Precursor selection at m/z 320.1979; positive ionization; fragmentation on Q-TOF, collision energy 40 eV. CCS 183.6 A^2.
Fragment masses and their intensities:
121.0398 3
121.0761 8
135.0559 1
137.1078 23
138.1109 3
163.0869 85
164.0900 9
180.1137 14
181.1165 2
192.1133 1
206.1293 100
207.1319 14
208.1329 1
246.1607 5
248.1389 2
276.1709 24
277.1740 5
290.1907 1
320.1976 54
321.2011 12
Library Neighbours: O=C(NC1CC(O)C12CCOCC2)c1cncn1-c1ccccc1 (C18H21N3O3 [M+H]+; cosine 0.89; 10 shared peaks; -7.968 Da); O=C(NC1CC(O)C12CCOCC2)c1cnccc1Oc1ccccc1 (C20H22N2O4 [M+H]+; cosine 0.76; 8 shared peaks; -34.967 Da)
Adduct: [M+H]+
Neutral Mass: 319.1896
Candidate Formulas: C14H26FN3O4 (-0.3 ppm), C17H25N3O3 (+3.2 ppm), C12H26ClN7O (+5.9 ppm), C12H25F4N3O2 (+7.3 ppm); 17 CHNOPSFCl formulas within 10 ppm
Formula: C17H25N3O3
Smiles: C1COCCC12C(O)CC2NC(=O)c1cnc2n1CCCCC2
